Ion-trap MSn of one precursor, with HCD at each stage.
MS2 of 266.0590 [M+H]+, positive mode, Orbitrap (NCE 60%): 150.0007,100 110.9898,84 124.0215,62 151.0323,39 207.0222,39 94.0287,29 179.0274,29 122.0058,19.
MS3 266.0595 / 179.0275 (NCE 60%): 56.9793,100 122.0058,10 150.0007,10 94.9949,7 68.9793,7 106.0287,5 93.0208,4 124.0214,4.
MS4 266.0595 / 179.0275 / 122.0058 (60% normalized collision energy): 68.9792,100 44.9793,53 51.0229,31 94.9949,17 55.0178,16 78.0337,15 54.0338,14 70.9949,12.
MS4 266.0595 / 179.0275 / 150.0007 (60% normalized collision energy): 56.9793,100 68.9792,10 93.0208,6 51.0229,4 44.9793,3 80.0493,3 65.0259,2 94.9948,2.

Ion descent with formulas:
C11H12N3O3S+, minus C3H5NO2 gives C8H7N2OS+, minus C2H3NO gives C6H4NS+
C11H12N3O3S+, minus C3H5NO2 gives C8H7N2OS+, minus CH3N gives C7H4NOS+
{"formula": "C11H11N3O3S", "smiles": "CNC(=O)CNC(=O)c1cnc(-c2ccco2)s1"}
